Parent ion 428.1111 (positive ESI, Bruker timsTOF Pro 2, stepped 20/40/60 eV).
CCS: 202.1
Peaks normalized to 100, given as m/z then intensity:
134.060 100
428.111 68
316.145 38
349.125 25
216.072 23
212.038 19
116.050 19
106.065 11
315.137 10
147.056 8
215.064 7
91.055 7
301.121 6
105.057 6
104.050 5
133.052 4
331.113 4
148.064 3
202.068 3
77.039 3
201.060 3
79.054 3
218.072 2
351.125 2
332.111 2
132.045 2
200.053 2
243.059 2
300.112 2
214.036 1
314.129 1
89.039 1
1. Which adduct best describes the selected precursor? [M+H]+
2. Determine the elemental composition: C21H21N3O3S2
3. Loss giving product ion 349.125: CH3O2S
4. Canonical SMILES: CN(c1ccccc1C(=O)Nc1nc(-c2ccc3c(c2)CCC3)cs1)S(C)(=O)=O
